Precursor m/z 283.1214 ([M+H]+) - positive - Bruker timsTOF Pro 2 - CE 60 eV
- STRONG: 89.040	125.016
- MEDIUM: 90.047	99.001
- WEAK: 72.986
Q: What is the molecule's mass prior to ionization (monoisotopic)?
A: 282.1135
Q: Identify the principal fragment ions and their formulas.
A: 125.016 C7H6Cl+, 90.047 C7H6+, 89.040 C7H5+
Q: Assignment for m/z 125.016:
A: C7H6Cl+
Q: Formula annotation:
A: C14H19ClN2O2
Q: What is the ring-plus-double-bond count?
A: 6
Q: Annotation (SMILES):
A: CC1CNCCN1C(=O)COCc1ccccc1Cl
